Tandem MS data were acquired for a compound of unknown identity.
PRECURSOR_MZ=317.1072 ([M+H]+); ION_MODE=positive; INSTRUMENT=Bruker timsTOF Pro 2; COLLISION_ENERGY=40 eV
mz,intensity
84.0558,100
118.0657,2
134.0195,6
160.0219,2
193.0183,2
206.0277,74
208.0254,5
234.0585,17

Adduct [M+H]+ -> M = 317.1072 - 1.0073 = 316.0999 Da
61 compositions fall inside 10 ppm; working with C15H16N4O2S (+1.7 ppm; RDBE 10).
Annotated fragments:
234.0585 C12H12NO2S+, loss of C3H5N3
206.0277 C10H8NO2S+, loss of C5H9N3
134.0195 C8H6S+, loss of C7H11N4O2
84.0558 C3H6N3+, loss of C12H11NO2S
Which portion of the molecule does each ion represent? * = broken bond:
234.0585 *CNc1ccc2sc(C(=O)OCC)cc2c1
134.0195 *c1ccc2sc(*)cc2c1
84.0558 *c1nncn1C
This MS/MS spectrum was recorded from CCOC(=O)c1cc2cc(NCc3nncn3C)ccc2s1, which has the formula C15H16N4O2S.
